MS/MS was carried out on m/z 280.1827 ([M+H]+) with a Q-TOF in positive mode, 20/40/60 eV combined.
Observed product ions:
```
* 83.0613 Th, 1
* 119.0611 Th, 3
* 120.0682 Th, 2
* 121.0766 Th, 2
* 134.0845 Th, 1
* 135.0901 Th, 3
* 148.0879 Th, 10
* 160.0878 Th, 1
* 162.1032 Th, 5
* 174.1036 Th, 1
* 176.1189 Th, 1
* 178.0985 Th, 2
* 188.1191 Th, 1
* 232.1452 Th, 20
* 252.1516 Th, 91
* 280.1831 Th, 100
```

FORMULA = C15H22FN3O
SMILES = C(F)CC1CN(c2cc(C)nc(C3CCC3)n2)CCO1
